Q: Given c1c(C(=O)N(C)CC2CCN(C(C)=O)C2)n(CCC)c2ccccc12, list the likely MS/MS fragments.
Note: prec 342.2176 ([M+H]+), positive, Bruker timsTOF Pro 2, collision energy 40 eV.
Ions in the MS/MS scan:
small peaks [up to 5%]	82.066 141.103 143.074 171.069
mid-size peaks [5 to 30%]	117.058 130.066 144.045 158.097 168.082
big peaks [over 30%]	186.092
CCS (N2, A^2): 184.8
